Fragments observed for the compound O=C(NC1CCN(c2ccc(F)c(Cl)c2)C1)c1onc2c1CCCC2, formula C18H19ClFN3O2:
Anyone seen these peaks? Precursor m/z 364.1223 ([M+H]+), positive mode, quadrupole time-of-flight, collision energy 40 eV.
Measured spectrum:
strong (>30%): 198.049 [C10H10ClFN+]
medium (5-30%): 122.061 150.056 [C8H8NO2+] 156.002 [C7H4ClFN+] 158.018 [C7H6ClFN+] 163.081 [C10H10FN+] 196.033 [C10H8ClFN+]
weak (<5%): 124.076 128.991 [C6H3ClF+] 135.049 [C8H6FN+] 148.057 [C9H7FN+] 162.072 [C10H9FN+] 170.018 [C8H6ClFN+] 336.127 [C17H20ClFN3O+] 364.123 [C18H20ClFN3O2+]
